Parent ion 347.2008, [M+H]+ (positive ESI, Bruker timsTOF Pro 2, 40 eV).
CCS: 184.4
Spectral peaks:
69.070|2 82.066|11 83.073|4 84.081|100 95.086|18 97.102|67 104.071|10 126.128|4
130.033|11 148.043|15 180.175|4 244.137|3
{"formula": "C16H30N2O4S", "groups": "carboxylic acid; tertiary amine; sulfonamide; piperidine", "smiles": "O=S(=O)(CC1CCCCC1)N1CCC(N(CC)CC(=O)O)CC1", "name": "2-[(1-cyclohexylmethanesulfonylpiperidin-4-yl)(ethyl)amino]acetic acid"}
